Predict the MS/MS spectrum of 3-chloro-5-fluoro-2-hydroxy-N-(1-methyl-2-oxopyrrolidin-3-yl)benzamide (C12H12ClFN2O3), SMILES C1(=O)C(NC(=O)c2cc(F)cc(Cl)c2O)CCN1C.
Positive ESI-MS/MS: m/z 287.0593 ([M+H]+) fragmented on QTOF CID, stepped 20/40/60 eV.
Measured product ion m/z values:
+++ 30-100%: 115.087 [C5H11N2O+],116.990 [C5H3ClF+],172.981 [C7H3ClFO2+]
++ 5-30%: 98.060 [C5H8NO+],269.050 [C12H11ClFN2O2+],287.060 [C12H13ClFN2O3+]
+ 0-5%: 81.014 [C5H2F+],90.974,144.986 [C6H3ClFO+]
